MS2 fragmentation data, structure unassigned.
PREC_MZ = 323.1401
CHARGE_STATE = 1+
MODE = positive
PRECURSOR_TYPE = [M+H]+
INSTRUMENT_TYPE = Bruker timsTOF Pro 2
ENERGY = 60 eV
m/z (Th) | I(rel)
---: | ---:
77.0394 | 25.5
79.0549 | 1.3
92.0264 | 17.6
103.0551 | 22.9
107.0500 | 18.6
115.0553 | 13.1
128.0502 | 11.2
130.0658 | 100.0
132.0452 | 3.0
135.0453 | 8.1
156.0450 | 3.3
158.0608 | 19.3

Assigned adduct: [M+H]+. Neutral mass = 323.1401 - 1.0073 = 322.1328 Da.
Of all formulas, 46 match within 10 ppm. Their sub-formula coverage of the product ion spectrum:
C16H19FN2O4 -0.2 ppm, 100%
C12H18N8OS +1.2 ppm, 100%
C19H18N2O3 +3.4 ppm, 100%
C14H19ClN6O +6.0 ppm, 100%
Tie-break: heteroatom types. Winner C19H18N2O3 (+3.4 ppm, RDBE 12); runner-up C16H19FN2O4 needs more element kinds.
Fragment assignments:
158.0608 C10H8NO+, loss of C9H11NO2
135.0453 C8H7O2+, loss of C11H12N2O; methylenedioxybenzyl or methoxybenzoyl
130.0658 C9H8N+, loss of C10H11NO3
128.0502 C9H6N+, loss of C10H13NO3
107.0500 C7H7O+, loss of C12H12N2O2
92.0264 C6H4O+, loss of C13H15N2O2
77.0394 C6H5+, loss of C13H14N2O3; phenyl
Fragment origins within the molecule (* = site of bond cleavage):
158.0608 *Cc1cc2ccccc2[nH]c1=O
135.0453 *C(=O)c1cccc(OC)c1
107.0500 *c1cccc(OC)c1
92.0264 *Oc1cccc(*)c1
Correct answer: COc1cccc(C(=O)N(C)Cc2cc3ccccc3[nH]c2=O)c1 with formula C19H18N2O3
